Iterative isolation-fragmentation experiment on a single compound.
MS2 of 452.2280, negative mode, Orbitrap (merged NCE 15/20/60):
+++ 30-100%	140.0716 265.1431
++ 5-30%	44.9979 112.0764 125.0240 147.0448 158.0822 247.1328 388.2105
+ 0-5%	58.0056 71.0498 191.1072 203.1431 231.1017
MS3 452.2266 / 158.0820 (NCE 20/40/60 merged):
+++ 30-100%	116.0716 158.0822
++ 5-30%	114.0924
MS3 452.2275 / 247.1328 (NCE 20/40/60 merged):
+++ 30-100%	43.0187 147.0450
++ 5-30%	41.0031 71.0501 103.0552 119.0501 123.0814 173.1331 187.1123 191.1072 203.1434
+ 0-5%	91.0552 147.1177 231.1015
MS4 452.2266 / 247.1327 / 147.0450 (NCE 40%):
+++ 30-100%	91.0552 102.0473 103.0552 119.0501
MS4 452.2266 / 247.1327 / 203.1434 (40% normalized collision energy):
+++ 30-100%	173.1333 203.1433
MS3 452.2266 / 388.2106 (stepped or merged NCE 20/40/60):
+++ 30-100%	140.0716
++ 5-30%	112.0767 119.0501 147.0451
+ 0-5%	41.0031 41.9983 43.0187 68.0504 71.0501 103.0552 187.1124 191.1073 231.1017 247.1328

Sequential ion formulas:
C23H34NO8-, minus C16H22O5 gives C7H12NO3-
C23H34NO8-, minus C8H15NO5 gives C15H19O3-, minus C6H12O gives C9H7O2-
C23H34NO8-, minus C8H15NO5 gives C15H19O3-, minus CO2 gives C14H19O-
adduct	[M+HCOO]-
formula	C22H33NO6
class	Organoheterocyclic compounds > Naphthofurans
smiles	CC(=O)NC(C(=O)OC1CCC(C)(C)C2CC=C3C(=O)OCC3(O)C12C)C(C)C
name	Berkedrimane B
